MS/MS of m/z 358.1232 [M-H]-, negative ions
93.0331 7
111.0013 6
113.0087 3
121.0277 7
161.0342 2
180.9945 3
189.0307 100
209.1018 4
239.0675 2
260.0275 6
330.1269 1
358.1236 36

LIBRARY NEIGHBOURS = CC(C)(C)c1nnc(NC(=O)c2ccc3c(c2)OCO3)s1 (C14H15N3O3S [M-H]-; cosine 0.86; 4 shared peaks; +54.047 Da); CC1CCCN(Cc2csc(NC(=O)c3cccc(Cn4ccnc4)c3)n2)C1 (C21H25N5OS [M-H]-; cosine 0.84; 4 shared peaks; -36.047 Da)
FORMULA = C18H21N3O3S
SMILES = CC1CCN(Cc2csc(NC(=O)c3ccc4c(c3)OCO4)n2)CC1
INSTRUMENT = Bruker timsTOF Pro 2
COLLISION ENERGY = 40 eV
CCS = 195.6
